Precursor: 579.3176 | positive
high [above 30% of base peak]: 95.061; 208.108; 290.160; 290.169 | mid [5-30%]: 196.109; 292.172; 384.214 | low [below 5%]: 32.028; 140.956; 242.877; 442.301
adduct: [2M+H]+
formula: C14H19N5O2
fragments: 290.160 C14H20N5O2+, 208.108 C10H14N3O2+, 95.061 C5H7N2+
rdbe: 8
smiles: Cc1n[nH]cc1CNC(=O)c1n[nH]c2c1CC(C)OC2C
name: rac-(5R,7S)-5,7-dimethyl-N-[(3-methyl-1H-pyrazol-4-yl)methyl]-1H,4H,5H,7H-pyrano[3,4-c]pyrazole-3-carboxamide
instrument: Bruker timsTOF Pro 2
collision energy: stepped 20/40/60 eV
ccs: 247.5
